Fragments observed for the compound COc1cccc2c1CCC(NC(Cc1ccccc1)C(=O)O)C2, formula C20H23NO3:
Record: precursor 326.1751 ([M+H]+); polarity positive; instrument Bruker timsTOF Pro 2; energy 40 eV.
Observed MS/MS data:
161.0969 100
146.0735 23
133.0655 5
131.0859 5
131.0499 5
121.0656 10
120.0815 18
119.0502 13
107.0498 8
105.0705 7
103.0553 4
91.0547 18
